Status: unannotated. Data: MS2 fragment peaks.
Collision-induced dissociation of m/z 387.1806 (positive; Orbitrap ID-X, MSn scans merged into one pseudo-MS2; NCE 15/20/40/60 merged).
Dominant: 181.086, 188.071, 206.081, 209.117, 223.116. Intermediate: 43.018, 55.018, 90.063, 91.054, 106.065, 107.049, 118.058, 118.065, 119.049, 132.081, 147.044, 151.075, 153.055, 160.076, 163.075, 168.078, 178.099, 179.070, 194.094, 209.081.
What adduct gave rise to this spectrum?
[M+H]+
Based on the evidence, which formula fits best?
C22H26O6
Proposed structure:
COc1cc(C=CC=O)ccc1OC(C)Cc1cc(OC)c(OC)c(OC)c1
